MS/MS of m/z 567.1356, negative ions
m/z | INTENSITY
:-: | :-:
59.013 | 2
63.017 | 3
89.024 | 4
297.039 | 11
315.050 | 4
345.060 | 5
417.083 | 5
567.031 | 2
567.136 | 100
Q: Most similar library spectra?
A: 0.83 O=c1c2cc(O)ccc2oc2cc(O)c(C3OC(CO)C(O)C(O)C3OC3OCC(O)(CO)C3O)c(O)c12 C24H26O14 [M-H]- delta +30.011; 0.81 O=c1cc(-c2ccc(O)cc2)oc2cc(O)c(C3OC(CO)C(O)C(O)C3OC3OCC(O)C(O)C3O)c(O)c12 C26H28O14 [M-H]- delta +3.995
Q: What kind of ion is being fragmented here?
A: [M-H]-
Q: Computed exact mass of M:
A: 568.1428
Q: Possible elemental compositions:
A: C25H28O15 (+0.1 ppm), C21H26FN8O6PS (+2.0 ppm), C35H24ClF3O2 (+2.1 ppm), C15H33F4N4O8PS2 (+2.7 ppm), C34H26ClFO5 (-4.2 ppm); 395 CHNOPSFCl formulas within 5 ppm
Q: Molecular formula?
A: C25H28O15
Q: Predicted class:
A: Benzopyrans
Q: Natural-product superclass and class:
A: Shikimates and Phenylpropanoids; Xanthones; Plant xanthones
Q: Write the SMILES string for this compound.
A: C1(OC2C(c3c(O)cc4oc5cc(O)c(OC)cc5c(=O)c4c3O)OC(CO)C(O)C2O)OCC(O)(CO)C1O
Q: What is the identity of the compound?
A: Polygalaxanthone XI
Q: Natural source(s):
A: Polygala tenuifolia
Q: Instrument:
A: Orbitrap ID-X
Q: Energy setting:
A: NCE 20%
